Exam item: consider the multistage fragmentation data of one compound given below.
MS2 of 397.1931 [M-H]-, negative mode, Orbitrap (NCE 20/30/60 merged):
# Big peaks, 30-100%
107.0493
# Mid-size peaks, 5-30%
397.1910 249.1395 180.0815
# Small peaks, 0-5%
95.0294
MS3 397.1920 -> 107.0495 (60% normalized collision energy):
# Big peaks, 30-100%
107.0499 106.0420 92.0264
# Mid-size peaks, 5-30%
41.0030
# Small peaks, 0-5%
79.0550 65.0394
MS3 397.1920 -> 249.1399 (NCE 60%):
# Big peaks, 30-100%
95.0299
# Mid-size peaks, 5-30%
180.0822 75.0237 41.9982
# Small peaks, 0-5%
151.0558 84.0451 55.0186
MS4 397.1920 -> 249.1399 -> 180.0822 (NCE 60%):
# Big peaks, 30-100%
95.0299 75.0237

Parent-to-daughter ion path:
C23H26FN2O3- -(C16H19FN2O2)-> C7H7O-
{"formula": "C23H27FN2O3", "smiles": "Cc1cccc(OCC(=O)N2CCCC(C)(C(=O)NCc3cccc(F)c3)C2)c1", "name": "N-[(3-FLUOROPHENYL)METHYL]-3-METHYL-1-[2-(3-METHYLPHENOXY)ACETYL]PIPERIDINE-3-CARBOXAMIDE"}
